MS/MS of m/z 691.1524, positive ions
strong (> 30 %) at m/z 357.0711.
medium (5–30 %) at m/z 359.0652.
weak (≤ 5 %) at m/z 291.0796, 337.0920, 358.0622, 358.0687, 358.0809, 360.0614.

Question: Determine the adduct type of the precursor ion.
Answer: [2M+Na]+
Question: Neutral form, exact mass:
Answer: 334.0810
Question: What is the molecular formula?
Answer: C16H18N2O2S2
Question: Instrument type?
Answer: Bruker timsTOF Pro 2
Question: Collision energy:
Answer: stepped 20/40/60 eV
Question: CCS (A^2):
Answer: 250.1
